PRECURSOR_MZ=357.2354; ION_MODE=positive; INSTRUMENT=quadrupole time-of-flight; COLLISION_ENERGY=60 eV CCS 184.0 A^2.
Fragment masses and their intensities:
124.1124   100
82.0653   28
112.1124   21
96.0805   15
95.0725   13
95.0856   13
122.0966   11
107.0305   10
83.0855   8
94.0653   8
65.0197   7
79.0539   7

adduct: [M+H]+
formula: C19H30F2N2O2
smiles: CC(C(=O)N1CCC(C2(NC(=O)CC(C)(F)F)CC2)CC1)C1CCC1
name: N-{1-[1-(2-cyclobutylpropanoyl)piperidin-4-yl]cyclopropyl}-3,3-difluorobutanamide
